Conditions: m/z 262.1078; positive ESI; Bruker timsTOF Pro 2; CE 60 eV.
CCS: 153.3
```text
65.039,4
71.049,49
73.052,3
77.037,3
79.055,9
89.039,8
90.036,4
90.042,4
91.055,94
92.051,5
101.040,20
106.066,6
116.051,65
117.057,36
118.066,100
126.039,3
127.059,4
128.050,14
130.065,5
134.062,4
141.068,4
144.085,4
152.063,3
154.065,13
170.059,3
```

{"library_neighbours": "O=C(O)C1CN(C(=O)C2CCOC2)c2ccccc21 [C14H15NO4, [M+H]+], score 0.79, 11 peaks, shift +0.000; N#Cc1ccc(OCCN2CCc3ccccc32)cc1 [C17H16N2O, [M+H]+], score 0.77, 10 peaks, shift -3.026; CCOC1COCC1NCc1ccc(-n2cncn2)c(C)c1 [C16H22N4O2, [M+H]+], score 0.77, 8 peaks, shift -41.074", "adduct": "[M+H]+", "formula": "C14H15NO4", "fragments": "118.066 C8H8N+, 116.051 C8H6N+, 91.055 C7H7+", "diagnostic_ions": "91.055 = benzyl/tropylium", "groups": "carboxylic acid; amide; benzene ring", "smiles": "O=C(O)C1CN(C(=O)C2CCCO2)c2ccccc21"}
